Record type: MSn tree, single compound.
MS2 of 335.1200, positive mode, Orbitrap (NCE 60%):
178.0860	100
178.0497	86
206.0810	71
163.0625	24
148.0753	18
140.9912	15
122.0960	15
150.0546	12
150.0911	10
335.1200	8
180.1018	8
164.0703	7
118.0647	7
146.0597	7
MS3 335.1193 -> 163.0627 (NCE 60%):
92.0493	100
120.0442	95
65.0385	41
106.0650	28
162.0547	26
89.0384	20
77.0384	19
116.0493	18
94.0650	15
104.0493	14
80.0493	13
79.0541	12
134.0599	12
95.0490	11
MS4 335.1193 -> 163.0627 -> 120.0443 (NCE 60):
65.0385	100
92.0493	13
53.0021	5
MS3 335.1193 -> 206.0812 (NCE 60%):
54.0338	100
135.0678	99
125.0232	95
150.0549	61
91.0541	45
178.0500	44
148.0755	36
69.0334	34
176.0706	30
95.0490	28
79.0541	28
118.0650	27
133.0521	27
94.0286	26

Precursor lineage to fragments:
C17H17F2N2O3+ -(C8H8F2NO)-> C9H9NO2+ -(C2H3O)-> C7H6NO+
C17H17F2N2O3+ -(C6H5F2N)-> C11H12NO3+
ADDUCT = [M+H]+
FORMULA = C17H16F2N2O3
SMILES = COc1cc(=O)n2c(c1C(=O)Nc1cc(F)cc(F)c1)CCCC2
NAME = N-(3,5-difluorophenyl)-8-methoxy-6-oxo-2,3,4,6-tetrahydro-1H-quinolizine-9-carboxamide
